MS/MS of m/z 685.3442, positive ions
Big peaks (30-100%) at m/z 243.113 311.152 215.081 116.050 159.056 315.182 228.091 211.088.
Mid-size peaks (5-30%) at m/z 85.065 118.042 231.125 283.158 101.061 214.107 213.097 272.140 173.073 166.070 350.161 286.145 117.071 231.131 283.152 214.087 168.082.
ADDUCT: [2M+H]+
FORMULA: C18H22N4O3
FRAGMENTS: 311.152 C17H19N4O2+, 243.113 C14H15N2O2+, 215.081 C12H11N2O2+, 159.056 C9H7N2O+, 116.050 C8H6N+
GROUPS: lactam; methoxy; tertiary amine; benzene ring; piperazine
SMILES: c1(CN2CCNC(=O)C2)ccc(-c2nc(C3(OC)CCC3)no2)cc1
INSTRUMENT: Bruker timsTOF Pro 2
COLLISION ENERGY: 60 eV
CCS: 258.7
